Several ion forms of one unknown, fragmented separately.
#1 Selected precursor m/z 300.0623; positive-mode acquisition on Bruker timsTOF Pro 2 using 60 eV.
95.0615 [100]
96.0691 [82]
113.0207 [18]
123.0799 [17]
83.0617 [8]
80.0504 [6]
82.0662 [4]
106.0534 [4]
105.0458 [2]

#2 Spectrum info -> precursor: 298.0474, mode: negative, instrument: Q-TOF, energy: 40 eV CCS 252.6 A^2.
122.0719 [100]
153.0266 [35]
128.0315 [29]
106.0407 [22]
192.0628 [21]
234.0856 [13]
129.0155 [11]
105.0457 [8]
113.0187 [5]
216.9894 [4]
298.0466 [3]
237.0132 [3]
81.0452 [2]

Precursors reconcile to 299.0550 from 300.0623 as [M+H]+, 299.0547 from 298.0474 as [M-H]-.
Best-fit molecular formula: C12H11F2N3O2S. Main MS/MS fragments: from the [M+H]+ precursor, 113.0207 C6H3F2+. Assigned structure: Cc1cc(C)nc(NS(=O)(=O)c2cc(F)cc(F)c2)n1.
